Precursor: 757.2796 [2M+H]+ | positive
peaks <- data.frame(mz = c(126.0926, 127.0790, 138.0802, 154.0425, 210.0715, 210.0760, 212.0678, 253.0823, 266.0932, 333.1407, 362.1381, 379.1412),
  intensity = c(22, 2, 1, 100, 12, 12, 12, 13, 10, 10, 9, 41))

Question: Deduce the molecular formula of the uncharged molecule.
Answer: C19H23ClN2O4
Question: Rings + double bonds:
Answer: 9
Question: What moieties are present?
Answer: carboxylic acid, amide, lactam, benzene ring, aryl chloride
Question: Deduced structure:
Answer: c1(C2C(C(=O)NC3CCC(C(=O)O)CC3)CC(=O)N2C)cccc(Cl)c1
Question: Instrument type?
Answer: Bruker timsTOF Pro 2
Question: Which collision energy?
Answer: 60 eV
Question: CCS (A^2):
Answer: 277.5
